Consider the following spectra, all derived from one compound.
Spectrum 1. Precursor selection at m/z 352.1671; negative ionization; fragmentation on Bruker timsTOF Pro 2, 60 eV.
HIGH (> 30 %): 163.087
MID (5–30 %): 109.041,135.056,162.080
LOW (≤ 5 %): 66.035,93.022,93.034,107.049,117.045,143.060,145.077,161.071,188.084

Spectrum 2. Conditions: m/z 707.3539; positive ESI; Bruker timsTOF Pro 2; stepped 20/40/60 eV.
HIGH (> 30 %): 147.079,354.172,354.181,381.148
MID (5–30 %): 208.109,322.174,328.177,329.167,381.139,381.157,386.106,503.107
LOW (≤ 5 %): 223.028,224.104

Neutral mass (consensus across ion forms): 353.1744 from 352.1671 as [M-H]-, 353.1733 from 707.3539 as [2M+H]+
Elemental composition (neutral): C20H23N3O3. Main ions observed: from the [2M+H]+ precursor, 354.181 C20H24N3O3+; 208.109 C10H14N3O2+; 147.079 C10H11O+. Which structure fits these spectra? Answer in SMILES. O=C(NC1CCCOc2ccccc21)c1c[nH]c(C(=O)N2CCCC2)c1.
